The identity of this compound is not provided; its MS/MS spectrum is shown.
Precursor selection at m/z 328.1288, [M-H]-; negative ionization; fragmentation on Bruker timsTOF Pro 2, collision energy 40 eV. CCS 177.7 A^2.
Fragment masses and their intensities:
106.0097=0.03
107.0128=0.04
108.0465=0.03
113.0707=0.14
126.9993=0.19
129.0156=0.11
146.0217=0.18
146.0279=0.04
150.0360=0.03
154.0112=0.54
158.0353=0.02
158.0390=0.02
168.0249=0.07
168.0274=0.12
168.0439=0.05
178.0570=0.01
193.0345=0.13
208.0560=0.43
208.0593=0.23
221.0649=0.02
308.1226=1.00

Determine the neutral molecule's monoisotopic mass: 329.1351. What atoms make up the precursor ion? C15H17F3N3O2-. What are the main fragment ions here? 308.1226 C15H16F2N3O2-, 193.0345 C10H5F2NO-, 154.0112 C7H2F2NO-, 146.0217 C6H3F3N-, 113.0707 C5H9N2O-. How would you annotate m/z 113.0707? C5H9N2O-. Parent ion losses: FH (hydrogen fluoride) to 308.1226. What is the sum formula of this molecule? C15H18F3N3O2. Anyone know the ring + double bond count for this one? 7. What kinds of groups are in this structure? amide; urea; benzene ring; piperidine; aryl fluoride. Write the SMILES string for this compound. CN(C)C(=O)N1CCC(C(=O)Nc2cc(F)c(F)cc2F)CC1.
